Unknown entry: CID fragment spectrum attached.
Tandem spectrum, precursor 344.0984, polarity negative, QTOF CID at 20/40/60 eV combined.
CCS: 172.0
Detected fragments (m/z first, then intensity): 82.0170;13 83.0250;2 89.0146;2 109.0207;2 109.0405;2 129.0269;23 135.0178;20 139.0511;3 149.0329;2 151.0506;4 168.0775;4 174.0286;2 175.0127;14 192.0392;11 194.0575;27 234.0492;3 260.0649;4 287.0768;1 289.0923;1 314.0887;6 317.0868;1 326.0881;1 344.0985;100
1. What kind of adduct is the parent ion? [M-H]-
2. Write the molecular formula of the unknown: C13H14F3N5O3
3. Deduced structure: O=C(Cn1ccc(C(F)(F)F)n1)NC1COCC1Oc1cn[nH]c1
4. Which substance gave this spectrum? N-[(3S,4S)-4-(1H-pyrazol-4-yloxy)oxolan-3-yl]-2-[3-(trifluoromethyl)-1H-pyrazol-1-yl]acetamide
